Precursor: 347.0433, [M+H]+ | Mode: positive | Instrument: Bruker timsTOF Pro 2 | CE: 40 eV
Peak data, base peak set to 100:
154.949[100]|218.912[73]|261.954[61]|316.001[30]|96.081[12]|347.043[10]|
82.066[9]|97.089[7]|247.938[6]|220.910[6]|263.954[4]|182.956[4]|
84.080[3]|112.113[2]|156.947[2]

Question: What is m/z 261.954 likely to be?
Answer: C8H9BrNO2S+
Question: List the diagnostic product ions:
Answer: 84.080 = tetrahydropyridinium (piperidine type)
Question: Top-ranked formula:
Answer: C13H19BrN2O2S
Question: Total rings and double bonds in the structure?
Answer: 5
Question: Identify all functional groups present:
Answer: secondary amine; sulfonamide; benzene ring; piperidine; aryl bromide
Question: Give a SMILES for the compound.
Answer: CNCC1CCCN(S(=O)(=O)c2cccc(Br)c2)C1
